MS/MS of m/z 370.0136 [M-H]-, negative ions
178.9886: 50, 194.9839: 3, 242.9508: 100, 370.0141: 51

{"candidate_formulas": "C13H13ClF3NO4S (+0.8 ppm), C9H16Cl2FNO9 (+6.1 ppm), C11H15ClFN3O4S2 (+8.7 ppm); 163 CHNOPSFCl formulas within 10 ppm", "formula": "C13H13ClF3NO4S", "groups": "carboxylic acid, sulfonamide, benzene ring, piperidine, trifluoromethyl, aryl chloride", "smiles": "O=C(O)C1CCCCN1S(=O)(=O)c1cc(Cl)cc(C(F)(F)F)c1", "name": "1-[3-chloro-5-(trifluoromethyl)benzenesulfonyl]piperidine-2-carboxylic acid", "instrument": "Bruker timsTOF Pro 2", "collision_energy": "stepped 20/40/60 eV", "ccs": "172.8"}
